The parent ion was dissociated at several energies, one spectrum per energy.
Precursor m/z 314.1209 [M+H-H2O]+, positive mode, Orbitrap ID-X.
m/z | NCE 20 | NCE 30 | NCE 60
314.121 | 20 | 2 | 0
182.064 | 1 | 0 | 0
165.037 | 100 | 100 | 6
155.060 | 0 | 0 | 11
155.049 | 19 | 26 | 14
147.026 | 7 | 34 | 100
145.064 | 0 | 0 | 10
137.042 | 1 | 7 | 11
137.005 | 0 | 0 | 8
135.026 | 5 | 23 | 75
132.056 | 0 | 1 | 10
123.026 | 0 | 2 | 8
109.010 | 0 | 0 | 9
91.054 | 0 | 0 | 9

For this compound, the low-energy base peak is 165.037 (C9H9OS+) and the high-energy base peak is 147.026 (C9H7S+).
{"fragments": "165.037 C9H9OS+, 147.026 C9H7S+, 137.042 C8H9S+, 135.026 C8H7S+", "formula": "C18H21NO3S", "smiles": "CCSc1ccccc1C(=O)NCC1(O)CCCc2occc21"}
